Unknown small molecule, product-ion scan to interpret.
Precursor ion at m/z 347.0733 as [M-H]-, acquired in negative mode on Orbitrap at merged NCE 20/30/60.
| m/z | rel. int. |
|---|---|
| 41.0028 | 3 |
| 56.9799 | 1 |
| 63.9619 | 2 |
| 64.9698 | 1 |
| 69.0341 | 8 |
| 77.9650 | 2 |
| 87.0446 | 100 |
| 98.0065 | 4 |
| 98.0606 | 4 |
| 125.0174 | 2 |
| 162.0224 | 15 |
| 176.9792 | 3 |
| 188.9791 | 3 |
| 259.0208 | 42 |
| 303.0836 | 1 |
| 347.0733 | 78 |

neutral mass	348.0814
precursor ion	C13H19N2O5S2-
fragments	259.0208 C9H11N2O3S2-; 162.0224 C5H8NO3S-; 87.0446 C4H7O2-
neutral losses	C4H8O2 (C4H8O2) to 259.0208
formula	C13H20N2O5S2
rdbe	5
groups	carboxylic acid; alcohol; sulfonamide; piperidine; thiazole
smiles	Cc1ncc(S(=O)(=O)N2CCC(O)(C(C)(C)C(=O)O)CC2)s1
